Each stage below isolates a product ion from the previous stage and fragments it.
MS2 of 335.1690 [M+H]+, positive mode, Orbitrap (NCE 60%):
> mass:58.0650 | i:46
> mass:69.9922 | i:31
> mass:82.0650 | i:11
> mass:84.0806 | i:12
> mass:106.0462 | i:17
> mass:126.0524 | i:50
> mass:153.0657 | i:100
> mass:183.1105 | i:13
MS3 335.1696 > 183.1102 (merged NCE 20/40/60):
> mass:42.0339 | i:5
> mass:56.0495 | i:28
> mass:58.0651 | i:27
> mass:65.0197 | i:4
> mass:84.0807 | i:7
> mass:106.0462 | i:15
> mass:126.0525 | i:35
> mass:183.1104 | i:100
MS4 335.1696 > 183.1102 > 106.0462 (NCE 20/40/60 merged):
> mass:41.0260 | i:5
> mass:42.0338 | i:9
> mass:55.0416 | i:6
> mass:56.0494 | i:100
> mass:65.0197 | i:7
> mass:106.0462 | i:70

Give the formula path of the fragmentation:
C14H22F3N4O2+ -(C7H8N2O2)-> C7H14F3N2+ -(C3H8FN)-> C4H6F2N+
{"formula": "C14H21F3N4O2", "smiles": "CC(C)c1cc(NC(=O)N2CCN(CC(F)(F)F)C(C)C2)no1"}
